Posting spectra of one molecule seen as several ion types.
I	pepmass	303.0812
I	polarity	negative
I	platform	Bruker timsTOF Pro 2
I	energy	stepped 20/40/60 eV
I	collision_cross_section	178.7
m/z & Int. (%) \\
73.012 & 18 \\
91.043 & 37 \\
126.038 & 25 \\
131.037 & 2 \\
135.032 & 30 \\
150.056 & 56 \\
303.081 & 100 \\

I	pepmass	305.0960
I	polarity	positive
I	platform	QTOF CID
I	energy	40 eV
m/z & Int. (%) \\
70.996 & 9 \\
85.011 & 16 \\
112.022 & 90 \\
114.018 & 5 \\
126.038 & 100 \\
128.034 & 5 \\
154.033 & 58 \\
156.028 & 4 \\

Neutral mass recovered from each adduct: 304.0885 from 303.0812 as [M-H]-, 304.0887 from 305.0960 as [M+H]+.
FORMULA	C15H16N2O3S
FRAGMENTS	from the [M-H]- precursor, 150.056 C8H8NO2-; 135.032 C7H5NO2-; 126.038 C6H8NS-; 91.043 C6H5N-
SMILES	COC(=O)c1ccc(NC(=O)CCc2csc(C)n2)cc1
